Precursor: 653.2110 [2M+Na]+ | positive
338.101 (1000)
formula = C17H17NO5
fragments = 338.101 C17H17NNaO5+
instrument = Bruker timsTOF Pro 2
collision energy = stepped 20/40/60 eV
ccs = 245.9
